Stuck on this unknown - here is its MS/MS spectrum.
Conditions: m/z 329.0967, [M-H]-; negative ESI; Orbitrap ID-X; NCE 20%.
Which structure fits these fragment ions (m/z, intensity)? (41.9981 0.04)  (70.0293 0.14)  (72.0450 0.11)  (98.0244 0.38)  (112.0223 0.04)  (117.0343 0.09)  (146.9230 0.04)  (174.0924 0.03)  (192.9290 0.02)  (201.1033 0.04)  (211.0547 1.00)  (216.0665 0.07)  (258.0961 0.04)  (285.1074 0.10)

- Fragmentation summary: 285.1074 C16H17N2OS-; 216.0665 C12H10NO3-; 211.0547 C9H11N2O2S-; 117.0343 C8H5O-; 98.0244 C4H4NO2-; 72.0450 C3H6NO-; 70.0293 C3H4NO-; 41.9981 CNO-
- Which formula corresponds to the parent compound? C17H18N2O3S
- Rings/DBs: 10
- Top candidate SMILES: CC(O)(CNC(=O)NCc1cccs1)c1cc2ccccc2o1
